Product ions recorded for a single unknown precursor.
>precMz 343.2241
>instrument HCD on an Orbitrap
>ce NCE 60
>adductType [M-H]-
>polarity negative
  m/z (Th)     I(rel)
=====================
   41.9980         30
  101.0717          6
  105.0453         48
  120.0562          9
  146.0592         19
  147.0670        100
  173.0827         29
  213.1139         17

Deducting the [M-H]- adduct from the precursor gives 343.2241 + 1.0073 = 344.2314 Da.
9 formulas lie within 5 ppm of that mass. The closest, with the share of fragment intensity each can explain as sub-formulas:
C17H32N2O5 +0.7 ppm, 14%
C18H28N6O -3.1 ppm, 100%
C18H33FN2OS +4.7 ppm, 33%
Only C18H28N6O explains m/z 147.0670, assigning it to C7H7N4-; C18H33FN2OS does not.
We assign C18H28N6O, which fits the MS/MS peaks best (-3.1 ppm; RDBE = 8).
Breaking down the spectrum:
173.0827 C9H9N4-, loss of C9H18N2O
147.0670 C7H7N4-, loss of C11H20N2O
146.0592 C7H6N4-, loss of C11H21N2O
105.0453 C6H5N2-, loss of C12H22N4O
41.9980 CNO-, loss of C17H27N5; cyanate
Substructure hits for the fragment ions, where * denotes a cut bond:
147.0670 *Nc1ncnc2cc(C)[nH]c12
146.0592 *Nc1ncnc2cc(C)[nH]c12
In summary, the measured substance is CCN(CC)CC(=O)NCC1CC(Nc2ncnc3cc(C)[nH]c23)C1, of composition C18H28N6O.
